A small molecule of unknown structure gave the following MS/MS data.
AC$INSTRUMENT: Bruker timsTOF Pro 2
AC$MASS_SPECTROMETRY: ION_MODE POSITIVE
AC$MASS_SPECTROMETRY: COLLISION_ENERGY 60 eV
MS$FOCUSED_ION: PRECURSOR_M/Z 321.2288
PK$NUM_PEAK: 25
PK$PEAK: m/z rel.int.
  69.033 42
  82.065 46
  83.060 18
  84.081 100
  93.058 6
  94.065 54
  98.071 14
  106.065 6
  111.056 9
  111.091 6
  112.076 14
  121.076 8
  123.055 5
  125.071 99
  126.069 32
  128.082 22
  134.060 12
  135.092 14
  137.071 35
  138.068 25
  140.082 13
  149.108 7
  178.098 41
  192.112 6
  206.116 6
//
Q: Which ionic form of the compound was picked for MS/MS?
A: [M+H]+
Q: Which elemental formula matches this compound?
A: C17H28N4O2
Q: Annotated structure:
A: Cc1c(NC(=O)C2CCN(C)C2)c(=O)n(C2CCCCC2)n1C
Q: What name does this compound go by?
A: N-(2-cyclohexyl-1,5-dimethyl-3-oxo-2,3-dihydro-1H-pyrazol-4-yl)-1-methylpyrrolidine-3-carboxamide
